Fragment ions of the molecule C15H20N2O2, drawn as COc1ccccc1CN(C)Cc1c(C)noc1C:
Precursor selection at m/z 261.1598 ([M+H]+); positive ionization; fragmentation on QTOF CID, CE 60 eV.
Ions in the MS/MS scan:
m (5-30%) | 65.039 / 68.050
s (above 30% of base peak) | 91.055
